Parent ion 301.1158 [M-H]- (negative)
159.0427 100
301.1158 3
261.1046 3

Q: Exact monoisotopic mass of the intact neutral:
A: 302.1242
Q: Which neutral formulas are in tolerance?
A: C14H17F3N2O2 (-3.8 ppm), C12H25ClFO3P (+5.6 ppm), C15H18N4OS (+9.7 ppm); 42 CHNOPSFCl formulas within 10 ppm
Q: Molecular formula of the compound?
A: C14H17F3N2O2
Q: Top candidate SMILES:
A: c1(CC(=O)NC2CNCC2OC)ccccc1C(F)(F)F
Q: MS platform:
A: Bruker timsTOF Pro 2
Q: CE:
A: 20 eV
Q: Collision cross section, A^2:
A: 166.2
